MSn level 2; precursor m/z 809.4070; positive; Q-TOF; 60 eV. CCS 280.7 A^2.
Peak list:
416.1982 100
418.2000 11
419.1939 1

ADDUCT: [2M+Na]+
FORMULA: C20H31N3O3S
